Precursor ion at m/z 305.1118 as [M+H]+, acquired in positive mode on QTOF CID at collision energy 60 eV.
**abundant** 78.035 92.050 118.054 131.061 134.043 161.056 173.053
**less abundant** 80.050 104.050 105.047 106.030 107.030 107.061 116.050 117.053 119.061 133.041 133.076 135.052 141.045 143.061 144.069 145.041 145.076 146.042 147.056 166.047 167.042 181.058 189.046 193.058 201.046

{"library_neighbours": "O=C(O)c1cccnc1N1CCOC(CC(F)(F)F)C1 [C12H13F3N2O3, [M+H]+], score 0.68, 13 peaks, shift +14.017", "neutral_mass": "304.1035", "formula": "C13H15F3N2O3", "groups": "ester, pyridine, morpholine, trifluoromethyl", "smiles": "CCOC(=O)c1cccnc1N1CCOC(C(F)(F)F)C1", "name": "ethyl 2-[2-(trifluoromethyl)morpholin-4-yl]pyridine-3-carboxylate"}
